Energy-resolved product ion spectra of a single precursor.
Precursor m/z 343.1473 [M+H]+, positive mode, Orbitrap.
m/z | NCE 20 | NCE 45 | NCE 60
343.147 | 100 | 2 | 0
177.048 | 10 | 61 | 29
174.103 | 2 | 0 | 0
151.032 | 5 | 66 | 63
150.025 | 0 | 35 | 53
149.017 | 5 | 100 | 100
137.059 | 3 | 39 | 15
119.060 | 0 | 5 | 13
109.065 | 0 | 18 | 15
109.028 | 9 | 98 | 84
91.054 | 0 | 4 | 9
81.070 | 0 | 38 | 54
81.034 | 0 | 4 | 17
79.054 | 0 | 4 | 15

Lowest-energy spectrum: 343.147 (C19H23N2O2S+) on top. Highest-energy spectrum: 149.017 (C7H5N2S+) on top.
Formula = C19H22N2O2S
Smiles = CCC(C)Oc1ccc(OCCSc2nc3ccccc3[nH]2)cc1
